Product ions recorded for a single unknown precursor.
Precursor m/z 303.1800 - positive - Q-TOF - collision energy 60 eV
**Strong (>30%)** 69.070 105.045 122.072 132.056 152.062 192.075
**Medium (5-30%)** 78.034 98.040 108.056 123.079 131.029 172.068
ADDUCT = [M+H]+
NEUTRAL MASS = 302.1718
PRECURSOR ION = C14H22F3N4+
FORMULA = C14H21F3N4
GROUPS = tertiary amine, trifluoromethyl, prenyl
SMILES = CC(C)=CCN(C)Cc1nnc2n1CCCC2C(F)(F)F
